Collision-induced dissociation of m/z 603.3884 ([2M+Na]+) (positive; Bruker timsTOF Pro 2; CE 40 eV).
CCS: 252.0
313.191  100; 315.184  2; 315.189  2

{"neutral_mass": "290.1994", "formula": "C17H26N2O2", "precursor_ion": "C34H52N4NaO4+", "rdbe": "6"}
